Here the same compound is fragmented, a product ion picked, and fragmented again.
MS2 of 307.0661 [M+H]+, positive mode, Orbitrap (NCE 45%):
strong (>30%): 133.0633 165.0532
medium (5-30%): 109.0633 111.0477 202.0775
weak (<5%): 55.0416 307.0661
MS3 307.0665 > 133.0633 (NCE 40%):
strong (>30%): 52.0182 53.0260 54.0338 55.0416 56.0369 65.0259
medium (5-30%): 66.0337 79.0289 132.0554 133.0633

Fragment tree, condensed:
C13H12FN4O2S+ -(C6H5FNO2S)-> C7H7N3+
1. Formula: C13H11FN4O2S
2. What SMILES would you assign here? Cc1nnc2ccc(S(=O)(=O)Nc3ccc(F)cc3)cn12
